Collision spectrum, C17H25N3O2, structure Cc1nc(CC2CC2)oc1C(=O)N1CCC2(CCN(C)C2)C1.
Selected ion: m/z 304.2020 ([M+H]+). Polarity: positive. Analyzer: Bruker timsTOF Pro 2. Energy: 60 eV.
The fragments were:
ions = [(77.0389, 7, "C6H5+"), (79.0543, 14, "C6H7+"), (80.0502, 20, "C5H6N+"), (81.0581, 19, "C5H7N+"), (81.0712, 16, "C6H9+"), (82.0661, 24, "C5H8N+"), (91.0549, 9, "C7H7+"), (93.0580, 9, "C6H7N+"), (94.0656, 24, "C6H8N+"), (95.0740, 8, "C6H9N+"), (96.0811, 69, "C6H10N+"), (107.0739, 8, "C7H9N+"), (108.0814, 89, "C7H10N+"), (110.0976, 39, "C7H12N+"), (112.1128, 10, "C7H14N+"), (122.0975, 11, "C8H12N+"), (124.1134, 21, "C8H14N+"), (136.0765, 100, "C8H10NO+"), (149.1087, 7, "C9H13N2+"), (164.0728, 11, "C9H10NO2+")]
CCS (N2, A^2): 182.7
